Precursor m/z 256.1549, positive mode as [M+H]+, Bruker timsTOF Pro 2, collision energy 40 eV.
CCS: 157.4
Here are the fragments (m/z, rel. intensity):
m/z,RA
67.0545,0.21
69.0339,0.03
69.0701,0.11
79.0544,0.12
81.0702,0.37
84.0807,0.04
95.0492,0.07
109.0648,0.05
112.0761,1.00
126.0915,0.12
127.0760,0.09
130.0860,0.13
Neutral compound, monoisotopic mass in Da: 255.1471. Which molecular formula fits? C13H21NO4. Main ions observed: 130.0860 C6H12NO2+, 127.0760 C7H11O2+, 126.0915 C7H12NO+, 112.0761 C6H10NO+, 81.0702 C6H9+, 79.0544 C6H7+, 69.0701 C5H9+, 67.0545 C5H7+. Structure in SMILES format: CC1CC(C(=O)NC2CCC(C(=O)O)C2)CCO1.
